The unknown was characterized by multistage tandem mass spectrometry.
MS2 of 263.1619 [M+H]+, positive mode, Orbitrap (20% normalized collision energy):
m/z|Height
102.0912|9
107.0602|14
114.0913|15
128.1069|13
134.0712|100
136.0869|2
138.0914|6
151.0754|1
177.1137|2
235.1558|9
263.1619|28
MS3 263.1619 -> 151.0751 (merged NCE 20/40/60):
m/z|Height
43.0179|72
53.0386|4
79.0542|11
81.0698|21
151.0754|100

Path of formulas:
C12H19N6O+ -(C5H10N3)-> C7H9N3O+
{"formula": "C12H18N6O", "smiles": "CC1COCCN1Cc1cn(-c2cnn(C)c2)nn1"}
